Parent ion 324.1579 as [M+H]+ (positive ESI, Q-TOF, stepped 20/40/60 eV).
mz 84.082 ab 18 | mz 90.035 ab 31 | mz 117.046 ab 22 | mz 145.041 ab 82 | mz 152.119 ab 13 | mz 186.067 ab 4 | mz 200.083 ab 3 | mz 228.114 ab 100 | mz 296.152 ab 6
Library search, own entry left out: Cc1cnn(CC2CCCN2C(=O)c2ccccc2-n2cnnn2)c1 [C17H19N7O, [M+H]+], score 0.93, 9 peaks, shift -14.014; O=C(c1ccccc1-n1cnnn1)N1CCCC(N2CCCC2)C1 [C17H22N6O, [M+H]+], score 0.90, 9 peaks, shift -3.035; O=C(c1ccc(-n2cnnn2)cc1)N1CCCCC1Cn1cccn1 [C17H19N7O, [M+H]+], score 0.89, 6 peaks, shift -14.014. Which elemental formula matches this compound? C16H17N7O. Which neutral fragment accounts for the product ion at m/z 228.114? C3H4N4. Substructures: amide, benzene ring, pyrrolidine, pyrazole. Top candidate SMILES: O=C(c1ccccc1-n1cnnn1)N1CCCC1Cn1cccn1.
